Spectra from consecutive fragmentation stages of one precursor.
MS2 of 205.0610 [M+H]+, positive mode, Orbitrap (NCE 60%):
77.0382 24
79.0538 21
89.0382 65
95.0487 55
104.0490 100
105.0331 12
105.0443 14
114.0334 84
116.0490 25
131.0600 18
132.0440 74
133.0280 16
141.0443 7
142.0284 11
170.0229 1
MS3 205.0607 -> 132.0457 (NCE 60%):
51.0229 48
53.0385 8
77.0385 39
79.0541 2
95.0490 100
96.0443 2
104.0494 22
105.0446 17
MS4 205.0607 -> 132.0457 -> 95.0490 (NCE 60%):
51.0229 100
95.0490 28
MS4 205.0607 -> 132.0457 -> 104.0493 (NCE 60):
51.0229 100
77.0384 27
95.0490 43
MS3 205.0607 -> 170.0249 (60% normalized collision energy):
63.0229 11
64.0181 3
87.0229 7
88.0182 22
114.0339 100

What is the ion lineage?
C10H9N2O3+ -(H5NO)-> C10H4NO2+
{"formula": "C10H8N2O3", "smiles": "O=C(O)C1=NNC(=O)C1c1ccccc1"}
